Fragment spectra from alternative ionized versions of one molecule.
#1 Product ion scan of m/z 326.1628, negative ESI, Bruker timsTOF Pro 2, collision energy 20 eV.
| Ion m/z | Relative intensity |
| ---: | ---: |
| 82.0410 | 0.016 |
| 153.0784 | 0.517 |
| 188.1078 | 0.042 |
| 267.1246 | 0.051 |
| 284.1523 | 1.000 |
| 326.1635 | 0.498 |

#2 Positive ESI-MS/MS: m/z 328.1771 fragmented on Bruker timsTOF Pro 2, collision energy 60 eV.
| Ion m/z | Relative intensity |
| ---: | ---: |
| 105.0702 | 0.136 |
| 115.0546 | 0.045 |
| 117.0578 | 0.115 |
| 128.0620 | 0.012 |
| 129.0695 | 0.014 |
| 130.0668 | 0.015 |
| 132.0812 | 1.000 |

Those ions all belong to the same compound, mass 327.1701 from 326.1628 as [M-H]-, 327.1698 from 328.1771 as [M+H]+.
1. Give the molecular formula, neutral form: C17H21N5O2
2. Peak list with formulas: from the [M-H]- precursor, 284.1523 C15H18N5O-; 267.1246 C15H15N4O-; 188.1078 C12H14NO-; 153.0784 C6H9N4O-
3. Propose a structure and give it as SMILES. CC(=O)N1CCc2ccccc2C1CC(=O)NCc1cnnn1C
4. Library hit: 2-(2-acetyl-1,2,3,4-tetrahydroisoquinolin-1-yl)-N-[(1-methyl-1H-1,2,3-triazol-5-yl)methyl]acetamide
